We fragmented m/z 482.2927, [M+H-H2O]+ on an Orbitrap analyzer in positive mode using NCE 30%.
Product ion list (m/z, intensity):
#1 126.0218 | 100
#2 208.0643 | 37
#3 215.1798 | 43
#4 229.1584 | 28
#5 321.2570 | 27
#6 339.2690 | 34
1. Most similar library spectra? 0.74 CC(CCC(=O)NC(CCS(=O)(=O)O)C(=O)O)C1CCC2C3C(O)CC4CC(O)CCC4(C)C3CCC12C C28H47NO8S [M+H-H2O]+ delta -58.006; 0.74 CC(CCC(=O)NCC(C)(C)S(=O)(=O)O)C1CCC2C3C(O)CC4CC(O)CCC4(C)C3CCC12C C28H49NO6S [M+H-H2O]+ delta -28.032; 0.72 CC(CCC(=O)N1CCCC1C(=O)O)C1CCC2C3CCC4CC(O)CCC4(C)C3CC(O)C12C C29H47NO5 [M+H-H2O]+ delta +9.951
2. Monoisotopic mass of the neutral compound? 499.2968
3. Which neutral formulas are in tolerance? C19H39F6N5O3 (+0.6 ppm), C26H45NO6S (-1.5 ppm), C24H45ClF3N3S (-3.0 ppm); 53 CHNOPSFCl formulas within 5 ppm
4. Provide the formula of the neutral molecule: C26H45NO6S
5. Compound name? Taurodeoxycholic acid
6. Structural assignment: CC(CCC(=O)NCCS(=O)(=O)O)C1CCC2C3CCC4CC(O)CCC4(C)C3CC(O)C12C
7. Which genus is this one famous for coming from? Homo
